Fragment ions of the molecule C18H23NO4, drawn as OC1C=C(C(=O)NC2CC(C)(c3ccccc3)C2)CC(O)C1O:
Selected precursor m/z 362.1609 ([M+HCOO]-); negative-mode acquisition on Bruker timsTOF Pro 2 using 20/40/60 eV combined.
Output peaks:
81.0341 13 C5H5O-
83.0496 5 C5H7O-
111.0449 42 C6H7O2-
124.0399 4 C6H6NO2-
162.0553 32 C9H8NO2-
242.1169 10 C15H16NO2-
270.1509 51 C17H20NO2-
280.1349 78 C18H18NO2-
298.1451 100 C18H20NO3-
316.1581 79 C18H22NO4-
362.1614 53
